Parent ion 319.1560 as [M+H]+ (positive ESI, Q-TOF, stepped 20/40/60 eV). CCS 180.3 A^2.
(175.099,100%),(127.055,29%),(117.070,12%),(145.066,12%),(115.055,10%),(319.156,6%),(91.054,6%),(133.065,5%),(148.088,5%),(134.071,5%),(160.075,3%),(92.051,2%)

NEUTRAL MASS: 318.1481
FORMULA: C19H18N4O
PRECURSOR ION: C19H19N4O+
SMILES: Cn1cnnc1-c1ccccc1NC(=O)C1CC1c1ccccc1
NAME: N-[2-(4-methyl-4H-1,2,4-triazol-3-yl)phenyl]-2-phenylcyclopropane-1-carboxamide
